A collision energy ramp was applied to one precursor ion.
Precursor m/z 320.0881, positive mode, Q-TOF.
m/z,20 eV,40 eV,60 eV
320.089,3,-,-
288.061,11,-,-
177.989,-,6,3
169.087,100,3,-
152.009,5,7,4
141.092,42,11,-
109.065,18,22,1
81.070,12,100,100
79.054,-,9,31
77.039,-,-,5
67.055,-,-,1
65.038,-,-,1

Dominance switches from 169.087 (C9H13O3+) to 81.070 (C6H9+) across the collision energy range.
{"adduct": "[M+H]+", "formula": "C12H15F2N3O3S", "smiles": "C(F)(F)c1nnc(NC(=O)C2CCCC(C(=O)OC)C2)s1"}
